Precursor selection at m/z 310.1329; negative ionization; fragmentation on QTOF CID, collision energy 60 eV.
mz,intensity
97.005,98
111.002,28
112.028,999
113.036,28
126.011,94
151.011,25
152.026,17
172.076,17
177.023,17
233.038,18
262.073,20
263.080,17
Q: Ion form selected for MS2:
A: [M-H]-
Q: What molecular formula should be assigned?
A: C15H22ClN3O2
Q: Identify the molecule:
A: 2-{[5-chloro-2-(ethylamino)phenyl]formamido}-N,3-dimethylbutanamide
Q: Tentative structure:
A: CC(C)C(NC(=O)c1cc(Cl)ccc1NCC)C(=O)NC
